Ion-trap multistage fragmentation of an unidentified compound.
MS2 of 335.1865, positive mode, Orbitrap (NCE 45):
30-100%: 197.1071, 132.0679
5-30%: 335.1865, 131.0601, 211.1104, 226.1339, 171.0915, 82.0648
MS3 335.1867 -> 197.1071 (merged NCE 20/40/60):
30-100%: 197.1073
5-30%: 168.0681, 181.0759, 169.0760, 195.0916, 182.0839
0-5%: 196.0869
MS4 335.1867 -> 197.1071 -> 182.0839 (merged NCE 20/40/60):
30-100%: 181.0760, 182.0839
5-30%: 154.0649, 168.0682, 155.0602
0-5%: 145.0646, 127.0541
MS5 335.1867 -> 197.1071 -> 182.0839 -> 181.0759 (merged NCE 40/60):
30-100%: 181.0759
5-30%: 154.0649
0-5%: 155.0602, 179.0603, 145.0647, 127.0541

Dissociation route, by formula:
C20H23N4O+ -(C7H10N2O)-> C13H13N2+ -(CH3)-> C12H10N2+ -(H)-> C12H9N2+
1. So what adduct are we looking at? [M+H]+
2. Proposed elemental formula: C20H22N4O
3. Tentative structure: c1cc(C2CCN(Cc3ccn(C)c(=O)c3)CC2)nc2ncccc12
